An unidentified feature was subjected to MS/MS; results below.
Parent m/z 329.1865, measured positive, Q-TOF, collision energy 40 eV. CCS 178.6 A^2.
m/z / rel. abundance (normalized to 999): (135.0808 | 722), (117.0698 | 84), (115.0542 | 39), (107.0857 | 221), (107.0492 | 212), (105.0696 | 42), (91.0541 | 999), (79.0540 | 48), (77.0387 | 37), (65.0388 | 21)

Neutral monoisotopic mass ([M+H]+): 329.1865 - 1.0073 = 328.1792 Da
For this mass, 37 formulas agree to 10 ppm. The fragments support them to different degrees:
C12H24N8OS -0.5 ppm, 100%
C19H24N2O3 +1.6 ppm, 100%
C15H20N8O +9.8 ppm, 100%
Coverage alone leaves C19H24N2O3 and C15H20N8O tied. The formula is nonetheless C19H24N2O3 (+1.6 ppm, RDBE 9).
Formulas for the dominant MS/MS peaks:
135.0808 C9H11O+, loss of C10H14N2O2
117.0698 C9H9+, loss of C10H16N2O3
107.0857 C8H11+, loss of C11H14N2O3
107.0492 C7H7O+, loss of C12H18N2O2
105.0696 C8H9+, loss of C11H16N2O3
91.0541 C7H7+, loss of C12H18N2O3; benzyl/tropylium
79.0540 C6H7+, loss of C13H18N2O3
Parts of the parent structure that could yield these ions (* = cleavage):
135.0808 *Cc1ccccc1OCC
107.0492 *c1ccc(OC)cc1
91.0541 *Cc1ccccc1*
Solution: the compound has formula C19H24N2O3 and SMILES CCOc1ccccc1CN(C)CC(=O)Nc1ccc(OC)cc1.
